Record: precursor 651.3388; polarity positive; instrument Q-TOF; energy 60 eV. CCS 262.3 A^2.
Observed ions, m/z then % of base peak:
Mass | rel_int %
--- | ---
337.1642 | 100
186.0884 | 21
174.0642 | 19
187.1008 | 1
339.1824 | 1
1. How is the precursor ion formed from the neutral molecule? [2M+Na]+
2. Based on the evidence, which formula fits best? C17H22N4O2
3. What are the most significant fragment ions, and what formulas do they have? 337.1642 C17H22N4NaO2+; 186.0884 C10H13NNaO+; 174.0642 C7H9N3NaO+
4. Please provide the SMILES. COc1cccc2c1CCN(C(=O)Nc1ccn(C(C)C)n1)C2
